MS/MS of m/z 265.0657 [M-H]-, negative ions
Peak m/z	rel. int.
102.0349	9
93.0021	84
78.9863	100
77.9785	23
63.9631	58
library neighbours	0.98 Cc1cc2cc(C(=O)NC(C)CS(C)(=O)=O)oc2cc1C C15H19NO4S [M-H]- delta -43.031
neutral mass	266.0725
candidate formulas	C12H14N2O3S (+1.7 ppm), C9H15FN2O4S (-2.6 ppm), C7H14F4N2O2S (+6.6 ppm); 31 CHNOPSFCl formulas within 10 ppm
formula	C12H14N2O3S
fragments	93.0021 C2H5O2S-; 78.9863 CH3O2S-; 63.9631 O2S-
smiles	CC(CS(C)(=O)=O)NC(=O)c1ccc(C#N)cc1
name	4-cyano-N-(1-methanesulfonylpropan-2-yl)benzamide
instrument	Bruker timsTOF Pro 2
collision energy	40 eV
ccs	159.2
